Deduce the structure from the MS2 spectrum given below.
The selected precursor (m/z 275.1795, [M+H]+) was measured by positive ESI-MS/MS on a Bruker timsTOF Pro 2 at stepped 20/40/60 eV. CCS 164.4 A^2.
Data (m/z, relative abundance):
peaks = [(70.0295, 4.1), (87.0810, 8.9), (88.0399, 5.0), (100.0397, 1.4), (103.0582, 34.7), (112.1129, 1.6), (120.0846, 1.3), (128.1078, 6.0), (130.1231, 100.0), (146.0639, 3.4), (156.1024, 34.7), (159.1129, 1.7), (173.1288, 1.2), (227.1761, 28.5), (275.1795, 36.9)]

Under [M+H]+, neutral M equals 275.1795 - 1.0073 = 274.1722 Da.
Exam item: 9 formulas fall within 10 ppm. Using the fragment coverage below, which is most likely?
C8H21F3N6O -2.4 ppm, 47%
C13H26N2O2S +2.6 ppm, 97%
C18H23FO -3.9 ppm, 4%
C15H24F2O2 -8.1 ppm, 4%
C8H21F3N6O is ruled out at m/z 103.0582, a fragment that C13H26N2O2S explains as C5H11S+.
Formula C13H26N2O2S matches the most product ion signal (+2.6 ppm, 2 rings plus double bonds).
Fragment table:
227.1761 C12H23N2O2+, loss of methanethiol (CH4S)
156.1024 C8H14NO2+, loss of C5H13NS
130.1231 C7H16NO+, loss of C6H11NOS
103.0582 C5H11S+, loss of C8H16N2O2
87.0810 C5H11O+, loss of C8H16N2OS
Structural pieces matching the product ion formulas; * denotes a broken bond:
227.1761 *CC(CC)NC(=O)N1CCOC(C)(CC)C1
156.1024 *C(=O)N1CCOC(C)(CC)C1
130.1231 *N1CCOC(C)(CC)C1
103.0582 *C(CC)CSC
Best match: CCC(CSC)NC(=O)N1CCOC(C)(CC)C1 [C13H26N2O2S]
